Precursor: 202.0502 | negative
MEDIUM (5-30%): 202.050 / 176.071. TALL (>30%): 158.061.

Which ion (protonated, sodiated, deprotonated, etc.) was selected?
[M-H]-
Neutral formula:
C11H9NO3
Deduce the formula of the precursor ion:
C11H8NO3-
Give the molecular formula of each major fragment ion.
158.061 C10H8NO-
Name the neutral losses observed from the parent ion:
CO2 (carbon dioxide) to 158.061
Structure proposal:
Cn1cc(C(=O)O)c2ccccc2c1=O
Compound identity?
2-methyl-1-oxo-1,2-dihydroisoquinoline-4-carboxylic acid
Instrument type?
Orbitrap ID-X
Collision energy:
NCE 15
